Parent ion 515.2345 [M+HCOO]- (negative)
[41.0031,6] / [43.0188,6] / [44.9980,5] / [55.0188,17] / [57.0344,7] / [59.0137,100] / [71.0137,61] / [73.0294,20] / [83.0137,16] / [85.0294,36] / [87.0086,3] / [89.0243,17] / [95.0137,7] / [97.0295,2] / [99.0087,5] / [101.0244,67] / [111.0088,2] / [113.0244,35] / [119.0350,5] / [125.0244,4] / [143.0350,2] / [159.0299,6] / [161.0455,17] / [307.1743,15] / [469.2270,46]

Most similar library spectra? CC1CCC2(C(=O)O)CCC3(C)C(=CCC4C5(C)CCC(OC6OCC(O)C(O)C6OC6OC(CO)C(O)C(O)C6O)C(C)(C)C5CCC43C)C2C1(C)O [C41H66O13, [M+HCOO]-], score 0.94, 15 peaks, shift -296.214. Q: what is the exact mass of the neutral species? 470.2363. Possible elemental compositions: C20H38O12 (-0.1 ppm), C16H34F4N4O7 (-0.1 ppm), C33H30N2O (+1.0 ppm), C20H37F2N2O6P (+1.2 ppm); 83 CHNOPSFCl formulas within 5 ppm. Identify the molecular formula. C20H38O12. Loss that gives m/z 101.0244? C17H34O11. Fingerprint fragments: 113.0244 = hexuronic-acid or hexose ring fragment, 59.0137 = acetate or sugar cross-ring ion. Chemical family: Fatty acyl glycosides. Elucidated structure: CC(C)CCC(O)CCOC1OC(CO)C(O)C(O)C1OC1OC(CO)C(O)C(O)C1O. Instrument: Orbitrap ID-X, MSn scans merged into one pseudo-MS2. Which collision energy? stepped or merged NCE 15/20/40/60.
